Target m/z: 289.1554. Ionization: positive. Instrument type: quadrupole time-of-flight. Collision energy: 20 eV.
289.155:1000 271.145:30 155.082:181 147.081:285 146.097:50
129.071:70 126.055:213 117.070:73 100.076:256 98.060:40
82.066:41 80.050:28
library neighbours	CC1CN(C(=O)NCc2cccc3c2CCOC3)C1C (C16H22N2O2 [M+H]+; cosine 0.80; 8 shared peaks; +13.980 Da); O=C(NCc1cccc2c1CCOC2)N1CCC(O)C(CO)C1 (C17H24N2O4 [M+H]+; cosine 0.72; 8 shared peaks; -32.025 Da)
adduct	[M+H]+
formula	C16H20N2O3
groups	alcohol; urea; benzene ring; piperidine; pyrrolidine
smiles	O=C(NCc1cccc2c1CCOC2)N1CC2CC2(O)C1
